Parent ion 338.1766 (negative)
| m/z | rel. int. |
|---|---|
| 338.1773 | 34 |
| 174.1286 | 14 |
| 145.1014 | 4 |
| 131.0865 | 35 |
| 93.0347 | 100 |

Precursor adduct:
[M-H]-
Write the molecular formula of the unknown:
C21H25NO3
Top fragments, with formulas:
174.1286 C12H16N-; 131.0865 C10H11-; 93.0347 C6H5O-
Which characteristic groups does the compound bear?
carboxylic acid, tertiary amine, benzene ring, pyrrolidine
2D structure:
Cc1ccccc1C1CC(C)N(CCOc2ccccc2C(=O)O)C1
Instrument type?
Bruker timsTOF Pro 2
Collision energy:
stepped 20/40/60 eV
Collision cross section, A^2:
184.9
